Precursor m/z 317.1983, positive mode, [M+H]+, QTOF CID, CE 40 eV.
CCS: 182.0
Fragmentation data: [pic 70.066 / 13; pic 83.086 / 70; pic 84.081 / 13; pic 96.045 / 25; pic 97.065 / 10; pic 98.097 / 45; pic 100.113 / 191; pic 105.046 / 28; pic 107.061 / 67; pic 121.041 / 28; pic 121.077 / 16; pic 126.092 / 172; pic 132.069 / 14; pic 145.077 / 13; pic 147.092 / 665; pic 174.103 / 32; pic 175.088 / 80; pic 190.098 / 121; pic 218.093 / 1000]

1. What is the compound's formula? C17H24N4O2
2. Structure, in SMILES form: C1CC(CC)CN1C(=O)NC1CCCN(c2cccnc2)C1=O
